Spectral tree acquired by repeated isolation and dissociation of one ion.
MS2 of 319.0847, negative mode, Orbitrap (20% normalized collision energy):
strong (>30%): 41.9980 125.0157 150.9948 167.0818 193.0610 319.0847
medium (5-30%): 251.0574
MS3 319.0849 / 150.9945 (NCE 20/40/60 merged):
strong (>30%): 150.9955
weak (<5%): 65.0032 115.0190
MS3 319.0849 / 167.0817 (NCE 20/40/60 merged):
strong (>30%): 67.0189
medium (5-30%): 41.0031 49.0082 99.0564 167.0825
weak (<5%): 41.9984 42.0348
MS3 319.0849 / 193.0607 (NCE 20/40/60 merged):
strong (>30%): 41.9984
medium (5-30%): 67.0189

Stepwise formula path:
C16H16ClN2O3-, minus C8H12N2O2 gives C8H4ClO-
C16H16ClN2O3-, minus C8H5ClO gives C8H11N2O2-
C16H16ClN2O3-, minus C7H7Cl gives C9H9N2O3-
Adduct	[M-H]-
Formula	C16H17ClN2O3
Smiles	O=C(Cc1ccc(Cl)cc1)NCCCNC(=O)c1ccco1
